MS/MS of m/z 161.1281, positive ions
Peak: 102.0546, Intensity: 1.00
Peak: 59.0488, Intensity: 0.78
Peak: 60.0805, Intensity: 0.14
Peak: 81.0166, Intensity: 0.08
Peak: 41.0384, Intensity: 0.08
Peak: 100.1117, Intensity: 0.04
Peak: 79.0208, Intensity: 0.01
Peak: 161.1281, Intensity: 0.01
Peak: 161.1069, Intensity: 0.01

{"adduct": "[M]+", "formula": "C7H17N2O2+", "neutral_losses": "C3H9N (trimethylamine) to 102.0546", "diagnostic_ions": "60.0805 = protonated trimethylamine", "smiles": "O(C(N)=O)C(C)C[N+](C)(C)C", "name": "bethanechol", "instrument": "Orbitrap ID-X", "collision_energy": "30% (normalized)"}
